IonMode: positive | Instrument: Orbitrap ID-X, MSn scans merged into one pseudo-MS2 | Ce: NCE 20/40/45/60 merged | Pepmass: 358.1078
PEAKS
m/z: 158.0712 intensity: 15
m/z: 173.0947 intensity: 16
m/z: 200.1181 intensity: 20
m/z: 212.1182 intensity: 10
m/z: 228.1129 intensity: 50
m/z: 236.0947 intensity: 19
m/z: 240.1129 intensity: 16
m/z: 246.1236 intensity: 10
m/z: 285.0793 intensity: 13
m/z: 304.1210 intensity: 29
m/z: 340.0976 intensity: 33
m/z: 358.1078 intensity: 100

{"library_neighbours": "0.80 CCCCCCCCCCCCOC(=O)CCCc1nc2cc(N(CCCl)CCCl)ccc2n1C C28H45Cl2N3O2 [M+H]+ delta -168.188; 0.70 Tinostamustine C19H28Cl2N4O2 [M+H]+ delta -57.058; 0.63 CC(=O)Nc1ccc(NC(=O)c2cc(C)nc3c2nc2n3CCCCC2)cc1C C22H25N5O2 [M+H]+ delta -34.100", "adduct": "[M+H]+", "neutral_mass": "357.1011", "formula": "C16H21Cl2N3O2", "precursor_ion": "C16H22Cl2N3O2+", "neutral_losses": "H2O (water) to 340.0976", "rdbe": "7", "smiles": "Cn1c(CCCC(=O)O)nc2cc(N(CCCl)CCCl)ccc21", "name": "Bendamustine"}
